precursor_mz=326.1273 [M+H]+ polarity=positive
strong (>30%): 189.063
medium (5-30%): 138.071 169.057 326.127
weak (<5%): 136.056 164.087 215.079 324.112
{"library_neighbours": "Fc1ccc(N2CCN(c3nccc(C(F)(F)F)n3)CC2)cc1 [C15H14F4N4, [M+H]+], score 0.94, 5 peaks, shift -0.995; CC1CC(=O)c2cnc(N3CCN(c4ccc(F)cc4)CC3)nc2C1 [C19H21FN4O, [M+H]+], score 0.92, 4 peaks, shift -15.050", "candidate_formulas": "C16H15F4N3 (-0.6 ppm), C12H23NO7S (+1.5 ppm), C15H20ClN3O3 (+2.2 ppm), C13H22ClF2N3S (+2.8 ppm), C13H16F5N3O (-4.1 ppm); 21 CHNOPSFCl formulas within 5 ppm", "formula": "C16H15F4N3", "groups": "aniline nitrogen; benzene ring; pyridine; piperazine; trifluoromethyl; aryl fluoride", "smiles": "c1cc(N2CCN(c3ncccc3C(F)(F)F)CC2)ccc1F", "instrument": "Orbitrap ID-X", "collision_energy": "NCE 30%"}
